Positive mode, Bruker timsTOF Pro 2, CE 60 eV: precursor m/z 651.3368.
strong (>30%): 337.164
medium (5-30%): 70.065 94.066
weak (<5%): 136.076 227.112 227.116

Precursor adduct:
[2M+Na]+
Anyone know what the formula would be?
C17H22N4O2
Give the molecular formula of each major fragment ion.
337.164 C17H22N4NaO2+, 94.066 C6H8N+, 70.065 C4H8N+
Please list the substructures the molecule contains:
amide; pyrrolidine
What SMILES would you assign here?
CC(CC(=O)N1CCCC1c1noc(C2CC2)n1)n1cccc1
